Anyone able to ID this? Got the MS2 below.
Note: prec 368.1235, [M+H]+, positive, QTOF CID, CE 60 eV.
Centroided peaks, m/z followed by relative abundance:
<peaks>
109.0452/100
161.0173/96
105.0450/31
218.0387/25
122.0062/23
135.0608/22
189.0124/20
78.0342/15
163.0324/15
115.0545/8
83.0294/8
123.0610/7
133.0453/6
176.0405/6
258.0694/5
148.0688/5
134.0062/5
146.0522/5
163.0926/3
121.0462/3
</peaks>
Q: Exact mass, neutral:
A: 367.1155
Q: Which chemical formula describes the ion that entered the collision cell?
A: C20H19FN3OS+
Q: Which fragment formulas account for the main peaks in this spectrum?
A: 218.0387 C10H8N3OS+, 189.0124 C9H5N2OS+, 163.0324 C8H7N2S+, 161.0173 C8H5N2S+, 135.0608 C9H8F+, 115.0545 C9H7+, 109.0452 C7H6F+, 78.0342 C5H4N+
Q: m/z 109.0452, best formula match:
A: C7H6F+
Q: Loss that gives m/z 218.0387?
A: C10H11F
Q: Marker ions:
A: 109.0452 = fluorobenzyl
Q: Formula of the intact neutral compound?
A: C20H18FN3OS
Q: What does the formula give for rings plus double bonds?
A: 13
Q: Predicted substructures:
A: amide, benzene ring, pyridine, pyrrolidine, thiazole, aryl fluoride
Q: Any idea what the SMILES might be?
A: O=C(c1cnc(-c2ccccn2)s1)N1CCC(Cc2ccc(F)cc2)C1
